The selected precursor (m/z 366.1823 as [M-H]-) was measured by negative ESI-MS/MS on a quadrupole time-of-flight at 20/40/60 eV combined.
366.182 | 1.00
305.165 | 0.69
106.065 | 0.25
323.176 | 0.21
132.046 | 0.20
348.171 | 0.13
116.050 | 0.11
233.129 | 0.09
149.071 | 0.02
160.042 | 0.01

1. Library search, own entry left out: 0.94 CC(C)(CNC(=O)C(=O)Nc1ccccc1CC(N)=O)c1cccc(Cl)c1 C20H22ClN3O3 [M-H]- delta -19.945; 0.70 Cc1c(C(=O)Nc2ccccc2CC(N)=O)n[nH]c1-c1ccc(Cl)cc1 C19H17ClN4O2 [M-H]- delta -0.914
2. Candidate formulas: C21H25N3O3 (0.0 ppm), C13H27ClFN7O2 (-0.8 ppm), C13H29N5O5S (+1.7 ppm), C19H24F3N3O (+6.6 ppm); 48 CHNOPSFCl formulas within 10 ppm
3. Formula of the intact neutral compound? C21H25N3O3
4. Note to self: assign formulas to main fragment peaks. 348.171 C21H22N3O2-, 323.176 C20H23N2O2-, 305.165 C20H21N2O-, 233.129 C13H17N2O2-, 132.046 C8H6NO-, 116.050 C8H6N-, 106.065 C7H8N-
5. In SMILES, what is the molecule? Cc1cccc(C(C)(C)CNC(=O)C(=O)Nc2ccccc2CC(N)=O)c1
6. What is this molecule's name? N'-[2-(carbamoylmethyl)phenyl]-N-[2-methyl-2-(3-methylphenyl)propyl]ethanediamide
